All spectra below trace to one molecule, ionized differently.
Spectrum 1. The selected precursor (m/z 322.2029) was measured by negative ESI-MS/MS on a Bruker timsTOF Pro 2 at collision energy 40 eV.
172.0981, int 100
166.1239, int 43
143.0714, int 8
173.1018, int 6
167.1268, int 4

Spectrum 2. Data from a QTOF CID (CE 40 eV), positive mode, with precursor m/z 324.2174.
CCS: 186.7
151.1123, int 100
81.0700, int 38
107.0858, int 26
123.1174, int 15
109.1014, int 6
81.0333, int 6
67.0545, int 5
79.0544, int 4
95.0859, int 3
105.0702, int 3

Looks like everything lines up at 323.2102 from 322.2029 as [M-H]-; 323.2101 from 324.2174 as [M+H]+ neutral.
Formula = C18H29NO4
Fragments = from the [M+H]+ precursor, 151.1123 C10H15O+, 123.1174 C9H15+, 109.1014 C8H13+, 107.0858 C8H11+, 81.0700 C6H9+
Smiles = CC1(C)CCC(=CC(=O)NCC(C(=O)O)C2CCOCC2)CC1
